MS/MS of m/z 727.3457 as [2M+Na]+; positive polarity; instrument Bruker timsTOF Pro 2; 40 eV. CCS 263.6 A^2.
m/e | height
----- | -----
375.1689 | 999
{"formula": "C21H24N2O3", "fragments": "375.1689 C21H24N2NaO3+"}
